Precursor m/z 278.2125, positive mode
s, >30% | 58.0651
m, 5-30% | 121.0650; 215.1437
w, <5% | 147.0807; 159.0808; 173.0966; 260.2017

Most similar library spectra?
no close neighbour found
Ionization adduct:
[M+H]+
Molecular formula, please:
C17H27NO2
Identify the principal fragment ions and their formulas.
215.1437 C15H19O+, 121.0650 C8H9O+, 58.0651 C3H8N+
Q: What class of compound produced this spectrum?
Anisoles
Which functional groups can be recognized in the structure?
alcohol, methoxy, tertiary amine, benzene ring
Proposed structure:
COc1ccc(C(CN(C)C)C2(O)CCCCC2)cc1
Molecule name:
venlafaxine
Which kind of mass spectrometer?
Orbitrap ID-X
Collision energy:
30% (normalized)
